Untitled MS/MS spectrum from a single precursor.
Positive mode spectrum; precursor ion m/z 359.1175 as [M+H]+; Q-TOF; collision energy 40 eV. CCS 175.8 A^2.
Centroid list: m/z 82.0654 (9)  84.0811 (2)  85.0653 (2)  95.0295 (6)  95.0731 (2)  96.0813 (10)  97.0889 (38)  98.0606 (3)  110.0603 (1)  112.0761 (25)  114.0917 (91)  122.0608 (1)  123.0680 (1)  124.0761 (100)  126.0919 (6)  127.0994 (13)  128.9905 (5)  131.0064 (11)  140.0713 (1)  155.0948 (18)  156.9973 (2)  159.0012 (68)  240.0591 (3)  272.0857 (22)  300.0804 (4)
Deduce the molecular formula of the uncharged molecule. C16H20ClFN2O4. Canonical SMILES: CNC(=O)C1(COC)CCCN1C(=O)COc1ccc(F)cc1Cl. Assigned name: 1-[2-(2-chloro-4-fluorophenoxy)acetyl]-2-(methoxymethyl)-N-methylpyrrolidine-2-carboxamide.
